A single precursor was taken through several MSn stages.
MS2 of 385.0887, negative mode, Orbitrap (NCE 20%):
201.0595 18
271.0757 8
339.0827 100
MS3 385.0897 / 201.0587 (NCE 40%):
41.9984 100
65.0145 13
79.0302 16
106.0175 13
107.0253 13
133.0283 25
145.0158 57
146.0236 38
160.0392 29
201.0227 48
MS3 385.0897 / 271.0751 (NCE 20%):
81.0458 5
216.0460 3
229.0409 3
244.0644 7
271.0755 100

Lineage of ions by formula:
C16H16ClF2N4O3-, minus C2H4F2O3 gives C14H12ClN4-
Name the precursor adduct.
[M+HCOO]-
Q: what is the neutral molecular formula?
C15H15ClF2N4O
Structure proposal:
Cn1ncc(NC(=O)N2CC(c3ccc(Cl)cc3)C2)c1C(F)F
